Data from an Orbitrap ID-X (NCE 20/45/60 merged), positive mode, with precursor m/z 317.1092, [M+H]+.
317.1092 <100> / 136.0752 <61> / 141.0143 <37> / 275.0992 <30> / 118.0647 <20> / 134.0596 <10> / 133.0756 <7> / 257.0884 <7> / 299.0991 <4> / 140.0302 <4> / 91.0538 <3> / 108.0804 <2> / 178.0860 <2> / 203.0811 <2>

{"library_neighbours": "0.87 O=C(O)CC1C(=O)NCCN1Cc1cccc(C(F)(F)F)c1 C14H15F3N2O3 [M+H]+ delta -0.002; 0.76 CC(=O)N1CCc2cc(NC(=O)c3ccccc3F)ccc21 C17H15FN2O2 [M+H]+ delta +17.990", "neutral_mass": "316.1023", "candidate_formulas": "C17H14F2N2O2 (-1.3 ppm), C12H20N4O2S2 (-2.7 ppm), C14H15F3N2O3 (-4.9 ppm); 34 CHNOPSFCl formulas within 5 ppm", "formula": "C17H14F2N2O2", "diagnostic_ions": "91.0538 = benzyl/tropylium", "smiles": "CC(=O)N1CCc2ccc(NC(=O)c3c(F)cccc3F)cc21"}
